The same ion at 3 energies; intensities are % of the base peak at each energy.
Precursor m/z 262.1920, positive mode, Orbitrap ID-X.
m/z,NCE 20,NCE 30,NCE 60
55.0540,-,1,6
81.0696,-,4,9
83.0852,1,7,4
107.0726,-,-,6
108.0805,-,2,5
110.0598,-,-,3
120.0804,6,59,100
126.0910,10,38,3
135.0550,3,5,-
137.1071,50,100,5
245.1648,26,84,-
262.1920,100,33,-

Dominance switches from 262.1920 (C15H24N3O+) to 120.0804 (C8H10N+) across the collision energy range.
Adduct	[M+H]+
Fragments	245.1648 C15H21N2O+; 137.1071 C8H13N2+; 126.0910 C7H12NO+; 120.0804 C8H10N+
Formula	C15H23N3O
Smiles	Cc1ccncc1CCNC(=O)C1CCC(N)CC1
